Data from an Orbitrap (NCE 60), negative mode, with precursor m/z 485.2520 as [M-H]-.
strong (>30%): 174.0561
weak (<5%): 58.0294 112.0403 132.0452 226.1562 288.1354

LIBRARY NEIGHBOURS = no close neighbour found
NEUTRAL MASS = 486.2591
CANDIDATE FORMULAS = C24H34N6O5 (+0.4 ppm), C26H41Cl2FN2O (+2.6 ppm), C23H45Cl2FN2OS (-4.3 ppm), C25H43O5PS (+4.9 ppm); 81 CHNOPSFCl formulas within 5 ppm
FORMULA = C24H34N6O5
FRAGMENTS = 288.1354 C15H18N3O3-; 226.1562 C11H20N3O2-; 174.0561 C10H8NO2-
RDBE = 11
SMILES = CC(=O)NC(CC(C)C)C(=O)NC(CCCN=C(N)N)C(=O)Nc1ccc2c(C)cc(=O)oc2c1
NAME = Ac-Leu-Arg-AMC
